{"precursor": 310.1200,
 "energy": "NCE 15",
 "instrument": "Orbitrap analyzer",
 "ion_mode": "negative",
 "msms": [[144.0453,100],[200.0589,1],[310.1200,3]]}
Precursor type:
[M-H]-
Formulas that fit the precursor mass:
C17H17N3O3 (+0.9 ppm), C15H19F2N3S (+1.6 ppm), C12H20F3N3OS (-2.1 ppm), C13H21F3NO2P (+3.5 ppm); 18 CHNOPSFCl formulas within 5 ppm
What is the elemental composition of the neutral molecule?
C17H17N3O3
Precursor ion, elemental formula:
C17H16N3O3-
Unsaturation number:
11
Predicted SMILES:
c1(-c2ccccc2)cc(CNC(=O)Cc2c(C)noc2C)no1
